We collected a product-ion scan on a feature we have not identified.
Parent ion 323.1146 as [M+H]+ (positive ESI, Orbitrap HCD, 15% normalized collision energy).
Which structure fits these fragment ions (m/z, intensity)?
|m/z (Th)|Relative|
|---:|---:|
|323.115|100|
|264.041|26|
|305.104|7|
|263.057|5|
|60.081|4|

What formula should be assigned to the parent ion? C12H18F3N4OS+
What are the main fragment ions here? 305.104 C12H16F3N4S+, 264.041 C9H9F3N3OS+, 263.057 C9H10F3N4S+, 60.081 C3H10N+
Determine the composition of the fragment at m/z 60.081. C3H10N+
Which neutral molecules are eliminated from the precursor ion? H2O (water) to 305.104
Write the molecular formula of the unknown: C12H17F3N4OS
Annotation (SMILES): CCCNC(=O)C1CCCN(c2nc(C(F)(F)F)ns2)C1
